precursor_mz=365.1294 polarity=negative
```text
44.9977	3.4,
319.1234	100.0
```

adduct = [M+HCOO]-
candidate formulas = C13H14F2N8 (+0.8 ppm), C15H20N4O2S (+1.6 ppm), C12H24ClF3N2S (+3.5 ppm), C12H18F6N2O (-3.5 ppm), C12H19ClF2N6 (-4.9 ppm); 23 CHNOPSFCl formulas within 5 ppm
formula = C15H20N4O2S
precursor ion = C16H21N4O4S-
fragments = 319.1234 C15H19N4O2S-
neutral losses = CH2O2 (formic acid from the adduct) to 319.1234
smiles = Cn1cc(S(=O)(=O)NCC2Cc3ccccc3CN2)c(C)n1
instrument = Orbitrap ID-X
collision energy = NCE 15%
